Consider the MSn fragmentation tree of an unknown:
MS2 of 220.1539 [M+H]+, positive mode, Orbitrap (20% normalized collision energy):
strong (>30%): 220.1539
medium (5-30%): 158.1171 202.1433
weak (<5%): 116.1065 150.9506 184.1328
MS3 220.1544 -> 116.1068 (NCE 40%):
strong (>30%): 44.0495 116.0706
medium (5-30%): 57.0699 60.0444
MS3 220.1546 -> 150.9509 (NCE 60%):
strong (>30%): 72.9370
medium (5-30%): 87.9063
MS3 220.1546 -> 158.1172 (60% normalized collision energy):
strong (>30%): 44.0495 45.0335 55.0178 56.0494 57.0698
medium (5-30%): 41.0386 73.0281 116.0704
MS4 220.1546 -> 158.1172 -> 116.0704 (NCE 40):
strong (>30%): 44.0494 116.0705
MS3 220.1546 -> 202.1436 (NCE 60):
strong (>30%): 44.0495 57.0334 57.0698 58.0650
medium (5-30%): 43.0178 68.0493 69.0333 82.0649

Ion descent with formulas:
C10H22NO4+ -(C4H8O3)-> C6H14NO+
C10H22NO4+ -(C2H6O2)-> C8H16NO2+ -(C3H6)-> C5H10NO2+
C10H22NO4+ -(H2O)-> C10H20NO3+
Formula: C10H21NO4
Name: Miglustat
Smiles: CCCCN1CC(O)C(O)C(O)C1CO
